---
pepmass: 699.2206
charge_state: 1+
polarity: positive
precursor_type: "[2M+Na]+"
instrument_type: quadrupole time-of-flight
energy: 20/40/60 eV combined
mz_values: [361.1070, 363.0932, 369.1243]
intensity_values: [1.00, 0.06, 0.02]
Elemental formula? C13H18N6O3S.
